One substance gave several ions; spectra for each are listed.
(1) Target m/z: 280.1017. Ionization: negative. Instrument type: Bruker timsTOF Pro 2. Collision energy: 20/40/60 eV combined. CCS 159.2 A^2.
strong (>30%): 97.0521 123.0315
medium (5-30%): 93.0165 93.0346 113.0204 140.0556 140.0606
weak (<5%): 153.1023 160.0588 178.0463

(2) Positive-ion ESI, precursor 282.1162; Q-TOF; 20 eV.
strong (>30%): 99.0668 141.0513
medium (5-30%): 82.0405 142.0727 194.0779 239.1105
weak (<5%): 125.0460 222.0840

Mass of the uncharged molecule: 281.1090 from 280.1017 as [M-H]-; 281.1089 from 282.1162 as [M+H]+.
FORMULA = C12H13F2N5O
FRAGMENTS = from the [M+H]+ precursor, 239.1105 C11H13F2N4+; 142.0727 C4H8N5O+; 141.0513 C8H7F2+; 99.0668 C3H7N4+; 82.0405 C3H4N3+
SMILES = c1(CNC(N)=O)cn(C(C)c2ccc(F)c(F)c2)nn1
NAME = ({1-[1-(3,4-difluorophenyl)ethyl]-1H-1,2,3-triazol-4-yl}methyl)urea
